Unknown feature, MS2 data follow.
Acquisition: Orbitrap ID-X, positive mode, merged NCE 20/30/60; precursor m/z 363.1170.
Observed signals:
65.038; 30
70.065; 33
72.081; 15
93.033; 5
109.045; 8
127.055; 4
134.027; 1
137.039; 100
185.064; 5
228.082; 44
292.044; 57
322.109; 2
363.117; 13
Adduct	[M+H]+
Neutral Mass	362.1100
Formula	C18H19FN2O3S
Smiles	c1(C(=O)Nc2ccc(S(=O)(=O)N3CCCC3)cc2)ccc(F)c(C)c1
